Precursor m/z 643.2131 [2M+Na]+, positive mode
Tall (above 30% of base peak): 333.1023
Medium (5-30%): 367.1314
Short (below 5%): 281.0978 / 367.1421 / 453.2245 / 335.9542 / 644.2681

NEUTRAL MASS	310.1118
FORMULA	C18H15FN2O2
SMILES	n1c(CNC(=O)Cc2ccccc2F)coc1-c1ccccc1
INSTRUMENT	Bruker timsTOF Pro 2
COLLISION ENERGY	40 eV
CCS	235.8
